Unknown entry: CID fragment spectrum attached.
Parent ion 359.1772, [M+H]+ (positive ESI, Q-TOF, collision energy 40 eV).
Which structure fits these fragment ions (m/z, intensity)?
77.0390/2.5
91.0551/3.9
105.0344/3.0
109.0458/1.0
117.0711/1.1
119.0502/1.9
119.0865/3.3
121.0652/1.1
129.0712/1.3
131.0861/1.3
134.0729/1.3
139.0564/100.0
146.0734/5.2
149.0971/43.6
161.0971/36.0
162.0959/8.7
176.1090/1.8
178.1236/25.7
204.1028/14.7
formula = C20H23FN2O3
smiles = COc1ccc2c(c1)CCN(C(=O)NCc1ccc(OC)c(F)c1)CC2
